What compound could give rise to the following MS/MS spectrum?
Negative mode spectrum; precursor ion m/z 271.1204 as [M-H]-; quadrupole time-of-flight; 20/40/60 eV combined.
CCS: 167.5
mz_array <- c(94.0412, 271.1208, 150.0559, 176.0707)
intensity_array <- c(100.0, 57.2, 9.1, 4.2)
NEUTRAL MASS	272.1273
FORMULA	C14H16N4O2
RDBE	9
SMILES	COc1cccc(C(=O)NCCNc2cnccn2)c1
